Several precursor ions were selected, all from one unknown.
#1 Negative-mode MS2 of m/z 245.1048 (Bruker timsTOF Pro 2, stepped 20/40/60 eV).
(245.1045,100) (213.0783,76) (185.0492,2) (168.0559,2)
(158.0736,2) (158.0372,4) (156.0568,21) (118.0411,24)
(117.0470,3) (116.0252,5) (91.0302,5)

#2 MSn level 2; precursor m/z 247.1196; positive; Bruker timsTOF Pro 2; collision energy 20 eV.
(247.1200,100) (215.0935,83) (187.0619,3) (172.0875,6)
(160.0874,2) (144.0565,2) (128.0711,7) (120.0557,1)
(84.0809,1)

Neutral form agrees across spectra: 246.1121 from 245.1048 as [M-H]-, 246.1123 from 247.1196 as [M+H]+.
Assigned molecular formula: C12H14N4O2. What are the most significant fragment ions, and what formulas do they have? from the [M+H]+ precursor, 215.0935 C11H11N4O+; 172.0875 C10H10N3+; 128.0711 C6H10NO2+. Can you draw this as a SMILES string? COC(=O)N1CCC(Nc2ccc(C#N)cn2)C1. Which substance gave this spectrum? methyl 3-[(5-cyanopyridin-2-yl)amino]pyrrolidine-1-carboxylate.
